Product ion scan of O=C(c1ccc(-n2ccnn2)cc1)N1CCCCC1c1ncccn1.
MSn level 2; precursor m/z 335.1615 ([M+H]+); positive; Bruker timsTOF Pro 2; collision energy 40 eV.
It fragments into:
144.045:100 116.050:44 89.039:17 104.026:13 75.023:6 335.162:4 162.103:3
CCS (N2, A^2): 182.5
